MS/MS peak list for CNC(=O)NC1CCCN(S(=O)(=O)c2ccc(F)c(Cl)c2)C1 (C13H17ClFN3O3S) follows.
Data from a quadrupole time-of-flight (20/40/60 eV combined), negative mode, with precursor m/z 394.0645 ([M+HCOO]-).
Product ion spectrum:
* 128.991 <0.15>
* 192.953 <0.34>
* 207.965 <0.09>
* 291.037 <0.61>
* 304.060 <0.02>
* 317.016 <0.05>
* 346.060 <0.04>
* 348.058 <1.00>
* 394.065 <0.29>
